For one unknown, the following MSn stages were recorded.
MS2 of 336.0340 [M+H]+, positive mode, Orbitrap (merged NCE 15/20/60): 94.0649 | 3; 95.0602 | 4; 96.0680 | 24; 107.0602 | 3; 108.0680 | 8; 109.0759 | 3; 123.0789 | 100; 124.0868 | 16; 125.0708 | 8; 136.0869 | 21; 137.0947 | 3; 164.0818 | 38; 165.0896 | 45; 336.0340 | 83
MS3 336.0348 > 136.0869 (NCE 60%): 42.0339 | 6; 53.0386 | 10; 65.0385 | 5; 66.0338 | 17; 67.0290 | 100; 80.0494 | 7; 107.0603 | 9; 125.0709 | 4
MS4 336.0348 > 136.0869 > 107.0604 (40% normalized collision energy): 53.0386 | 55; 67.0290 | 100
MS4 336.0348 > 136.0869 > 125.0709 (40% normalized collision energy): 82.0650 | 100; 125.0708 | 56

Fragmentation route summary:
C14H15BrN3O2+ -(C7H5BrO2)-> C7H10N3+ -(CH3N)-> C6H7N2+
Q: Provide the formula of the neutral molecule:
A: C14H14BrN3O2
Q: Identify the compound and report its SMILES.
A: Cc1cc(C)nc(NC(=O)COc2ccc(Br)cc2)n1
